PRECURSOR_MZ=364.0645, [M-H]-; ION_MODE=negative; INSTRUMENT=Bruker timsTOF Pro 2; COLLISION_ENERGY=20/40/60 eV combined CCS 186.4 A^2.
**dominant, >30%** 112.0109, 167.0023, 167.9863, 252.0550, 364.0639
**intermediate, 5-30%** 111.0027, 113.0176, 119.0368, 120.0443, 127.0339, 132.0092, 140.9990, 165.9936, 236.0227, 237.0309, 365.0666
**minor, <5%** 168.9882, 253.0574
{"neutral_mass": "365.0713", "fragments": "167.9863 C7H3ClNO2-; 132.0092 C7H2NO2-; 120.0443 C7H6NO-", "formula": "C15H16ClN5O2S", "rdbe": "10", "groups": "amide; methoxy; aniline nitrogen; benzene ring; imidazole; aryl chloride", "smiles": "c1c(Cl)ccc(OC)c1NC(=O)CN(C)c1nn2cc(C)nc2s1"}
